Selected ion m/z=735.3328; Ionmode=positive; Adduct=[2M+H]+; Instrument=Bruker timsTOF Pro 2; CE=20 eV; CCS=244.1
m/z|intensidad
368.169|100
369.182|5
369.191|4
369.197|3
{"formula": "C17H20F3N5O", "fragments": "368.169 C17H21F3N5O+"}
